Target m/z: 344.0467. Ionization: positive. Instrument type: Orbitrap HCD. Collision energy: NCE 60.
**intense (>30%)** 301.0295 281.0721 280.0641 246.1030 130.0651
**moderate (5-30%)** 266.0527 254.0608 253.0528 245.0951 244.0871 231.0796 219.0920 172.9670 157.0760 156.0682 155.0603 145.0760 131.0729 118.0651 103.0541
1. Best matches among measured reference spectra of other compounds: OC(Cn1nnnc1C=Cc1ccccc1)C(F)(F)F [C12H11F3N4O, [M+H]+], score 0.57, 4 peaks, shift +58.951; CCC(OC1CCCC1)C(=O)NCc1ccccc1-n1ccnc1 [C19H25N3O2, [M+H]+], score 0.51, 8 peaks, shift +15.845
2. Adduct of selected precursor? [M+H]+
3. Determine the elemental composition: C16H11Cl2N5
4. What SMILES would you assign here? Cc1ccc2[nH]cc(-c3nnnn3-c3ccc(Cl)c(Cl)c3)c2c1
